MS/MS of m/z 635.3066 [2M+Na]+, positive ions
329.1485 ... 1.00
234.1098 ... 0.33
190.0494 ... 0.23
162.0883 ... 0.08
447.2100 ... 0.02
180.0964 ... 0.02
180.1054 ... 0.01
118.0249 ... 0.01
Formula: C16H22N2O4
Smiles: O=C(O)CCC1CCCCN1C(=O)CCn1ccccc1=O
Instrument: Bruker timsTOF Pro 2
Collision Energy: 60 eV
Ccs: 244.1
